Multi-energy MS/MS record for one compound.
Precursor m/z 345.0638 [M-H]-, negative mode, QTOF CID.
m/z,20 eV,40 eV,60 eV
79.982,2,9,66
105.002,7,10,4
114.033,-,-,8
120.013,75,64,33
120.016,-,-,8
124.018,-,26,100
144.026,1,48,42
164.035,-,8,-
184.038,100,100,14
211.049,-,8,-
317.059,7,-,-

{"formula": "C13H13F3N4O2S", "smiles": "O=S(=O)(NCc1cn(-c2ccccc2C(F)(F)F)nn1)C1CC1"}
